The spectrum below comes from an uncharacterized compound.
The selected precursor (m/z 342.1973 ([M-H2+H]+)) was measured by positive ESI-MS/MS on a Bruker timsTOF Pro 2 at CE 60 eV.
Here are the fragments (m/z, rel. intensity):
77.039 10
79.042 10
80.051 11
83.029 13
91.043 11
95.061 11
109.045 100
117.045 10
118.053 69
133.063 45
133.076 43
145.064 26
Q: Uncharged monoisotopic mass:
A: 343.2060
Q: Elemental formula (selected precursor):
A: C20H25FN3O+
Q: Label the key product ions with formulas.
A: 133.076 C8H9N2+; 118.053 C7H6N2+; 117.045 C7H5N2+; 109.045 C7H6F+; 95.061 C5H7N2+; 79.042 C5H5N+; 77.039 C6H5+
Q: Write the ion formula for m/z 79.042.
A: C5H5N+
Q: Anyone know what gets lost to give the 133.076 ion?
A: C12H16FNO
Q: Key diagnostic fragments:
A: 109.045 = fluorobenzyl, 77.039 = phenyl
Q: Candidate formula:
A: C20H26FN3O
Q: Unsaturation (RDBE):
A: 9
Q: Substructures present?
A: amide, benzene ring, pyrazole, aryl fluoride
Q: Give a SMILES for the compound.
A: Cn1ncc2c1CC(C(=O)N(Cc1cccc(F)c1)C(C)(C)C)CC2
